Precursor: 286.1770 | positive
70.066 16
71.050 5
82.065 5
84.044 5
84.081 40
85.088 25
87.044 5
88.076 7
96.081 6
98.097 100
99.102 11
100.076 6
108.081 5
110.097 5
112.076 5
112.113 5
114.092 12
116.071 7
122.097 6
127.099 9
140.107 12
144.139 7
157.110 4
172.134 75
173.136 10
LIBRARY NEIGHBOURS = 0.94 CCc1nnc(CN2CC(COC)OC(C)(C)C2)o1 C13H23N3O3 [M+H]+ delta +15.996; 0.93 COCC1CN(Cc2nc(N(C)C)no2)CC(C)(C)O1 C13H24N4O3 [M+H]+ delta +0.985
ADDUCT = [M+H]+
CANDIDATE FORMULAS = C13H23N3O4 (+3.0 ppm), C11H20FN7O (-5.7 ppm), C14H24FN3S (+7.8 ppm), C13H24ClN5 (-8.1 ppm); 13 CHNOPSFCl formulas within 10 ppm
FORMULA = C13H23N3O4
SMILES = COCc1nc(CN2CC(COC)OC(C)(C)C2)no1
NAME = 6-(methoxymethyl)-4-{[5-(methoxymethyl)-1,2,4-oxadiazol-3-yl]methyl}-2,2-dimethylmorpholine
INSTRUMENT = Bruker timsTOF Pro 2
COLLISION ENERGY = 40 eV
CCS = 163.2
